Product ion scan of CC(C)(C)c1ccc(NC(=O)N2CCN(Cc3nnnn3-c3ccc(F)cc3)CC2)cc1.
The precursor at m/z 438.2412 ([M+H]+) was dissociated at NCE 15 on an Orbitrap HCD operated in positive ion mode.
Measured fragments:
99.0912 62
263.1413 100
274.1914 45
